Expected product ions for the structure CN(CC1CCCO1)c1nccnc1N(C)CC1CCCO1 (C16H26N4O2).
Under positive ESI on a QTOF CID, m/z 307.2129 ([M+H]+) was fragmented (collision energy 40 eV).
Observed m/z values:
85.066 34 C5H9O+
108.056 19 C5H6N3+
135.067 23 C6H7N4+
136.074 21
138.090 24
139.098 29 C6H11N4+
149.083 42 C7H9N4+
151.098 89 C7H11N4+
163.098 47 C8H11N4+
194.129 73 C10H16N3O+
221.140 51 C11H17N4O+
223.156 100 C11H19N4O+
233.141 23 C12H17N4O+
307.213 77 C16H27N4O2+
Collision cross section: 171.5
